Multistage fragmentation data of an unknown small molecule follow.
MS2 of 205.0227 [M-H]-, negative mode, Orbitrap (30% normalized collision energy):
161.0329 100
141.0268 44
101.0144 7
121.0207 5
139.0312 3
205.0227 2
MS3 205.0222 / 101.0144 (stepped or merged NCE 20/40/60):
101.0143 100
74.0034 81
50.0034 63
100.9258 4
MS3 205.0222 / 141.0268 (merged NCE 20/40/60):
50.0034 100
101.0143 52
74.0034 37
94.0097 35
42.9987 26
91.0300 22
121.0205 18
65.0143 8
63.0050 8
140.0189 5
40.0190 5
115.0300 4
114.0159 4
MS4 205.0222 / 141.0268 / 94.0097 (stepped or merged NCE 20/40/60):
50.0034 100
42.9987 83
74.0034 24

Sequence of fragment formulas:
C7H4F3N2O2-, minus CH3F3O2 gives C6HN2-
C7H4F3N2O2-, minus CHFO2 gives C6H3F2N2-, minus CH2FN gives C5HFN-
Question: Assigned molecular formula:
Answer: C7H5F3N2O2
Question: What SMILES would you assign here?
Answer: Nc1ccc(C(F)(F)F)nc1C(=O)O
